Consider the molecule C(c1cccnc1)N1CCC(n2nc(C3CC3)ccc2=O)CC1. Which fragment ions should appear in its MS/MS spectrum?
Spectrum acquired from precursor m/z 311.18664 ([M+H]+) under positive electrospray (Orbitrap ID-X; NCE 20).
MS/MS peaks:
ProductMz: 311.18644 218.12883 203.11789 175.12296 94.06492 82.06491
I: 100 2 3 15 14 92
annotation: [C18H23N4O+] [C12H16N3O+] [C12H15N2O+] [C11H15N2+] [C6H8N+] [C5H8N+]
